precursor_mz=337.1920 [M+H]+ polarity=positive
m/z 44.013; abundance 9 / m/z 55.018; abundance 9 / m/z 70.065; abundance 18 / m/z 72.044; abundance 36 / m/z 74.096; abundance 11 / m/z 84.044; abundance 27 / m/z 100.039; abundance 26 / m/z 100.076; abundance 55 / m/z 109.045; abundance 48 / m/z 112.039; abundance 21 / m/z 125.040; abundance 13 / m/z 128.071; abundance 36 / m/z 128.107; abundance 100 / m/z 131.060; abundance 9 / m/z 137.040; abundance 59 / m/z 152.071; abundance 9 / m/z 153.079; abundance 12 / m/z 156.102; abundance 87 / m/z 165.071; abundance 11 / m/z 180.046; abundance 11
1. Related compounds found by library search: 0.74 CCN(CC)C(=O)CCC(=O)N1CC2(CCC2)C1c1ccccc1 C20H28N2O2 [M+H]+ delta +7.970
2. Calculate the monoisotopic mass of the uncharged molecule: 336.1849
3. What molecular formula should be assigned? C18H25FN2O3
4. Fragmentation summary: 156.102 C8H14NO2+; 137.040 C8H6FO+; 128.107 C7H14NO+; 128.071 C6H10NO2+; 109.045 C7H6F+; 100.076 C5H10NO+; 84.044 C4H6NO+; 72.044 C3H6NO+
5. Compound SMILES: CCN(CC)C(=O)CCC(=O)N1CCC(Oc2cccc(F)c2)C1
6. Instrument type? Orbitrap ID-X
7. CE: NCE 60
